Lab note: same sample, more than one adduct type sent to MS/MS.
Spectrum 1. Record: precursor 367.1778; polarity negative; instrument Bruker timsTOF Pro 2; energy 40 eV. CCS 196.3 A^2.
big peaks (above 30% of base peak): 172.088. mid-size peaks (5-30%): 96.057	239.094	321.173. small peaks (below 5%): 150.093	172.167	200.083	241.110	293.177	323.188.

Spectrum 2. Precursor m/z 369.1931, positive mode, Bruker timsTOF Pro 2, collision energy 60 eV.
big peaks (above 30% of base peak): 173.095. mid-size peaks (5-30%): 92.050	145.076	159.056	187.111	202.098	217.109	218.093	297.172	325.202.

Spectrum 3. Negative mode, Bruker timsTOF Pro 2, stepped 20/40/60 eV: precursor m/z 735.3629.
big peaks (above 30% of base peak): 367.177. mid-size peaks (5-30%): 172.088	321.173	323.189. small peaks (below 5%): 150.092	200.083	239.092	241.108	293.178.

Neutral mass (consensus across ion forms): 368.1851 from 367.1778 as [M-H]-; 368.1858 from 369.1931 as [M+H]+; 368.1851 from 735.3629 as [2M-H]-
Identify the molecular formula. C20H24N4O3
Give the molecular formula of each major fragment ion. from the [M+H]+ precursor, 325.202 C19H25N4O+, 297.172 C17H21N4O+, 217.109 C11H13N4O+, 202.098 C11H12N3O+, 92.050 C6H6N+
Canonical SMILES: Cc1nc(C)n(-c2ccc(C(=O)N3C(C(=O)O)CC4CCCCC43)cc2)n1
Identified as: 1-[4-(3,5-dimethyl-1H-1,2,4-triazol-1-yl)benzoyl]-octahydro-1H-indole-2-carboxylic acid
